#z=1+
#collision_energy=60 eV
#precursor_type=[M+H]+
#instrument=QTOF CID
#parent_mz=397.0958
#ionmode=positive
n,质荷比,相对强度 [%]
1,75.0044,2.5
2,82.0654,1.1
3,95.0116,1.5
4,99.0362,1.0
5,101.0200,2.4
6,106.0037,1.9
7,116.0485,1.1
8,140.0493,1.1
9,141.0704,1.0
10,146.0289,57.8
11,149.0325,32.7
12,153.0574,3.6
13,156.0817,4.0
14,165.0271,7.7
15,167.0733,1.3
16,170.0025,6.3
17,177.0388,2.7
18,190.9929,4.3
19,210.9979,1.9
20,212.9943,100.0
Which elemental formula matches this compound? C17H15F3N4O2S
Determine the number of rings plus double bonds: 11
Can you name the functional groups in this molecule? nitrile; sulfonamide; benzene ring; pyrazole; trifluoromethyl
Translate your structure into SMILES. Cn1cc(S(=O)(=O)N2CC=C(c3ccc(C#N)cc3)CC2)c(C(F)(F)F)n1
Compound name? 4-(1-{[1-methyl-3-(trifluoromethyl)-1H-pyrazol-4-yl]sulfonyl}-1,2,3,6-tetrahydropyridin-4-yl)benzonitrile
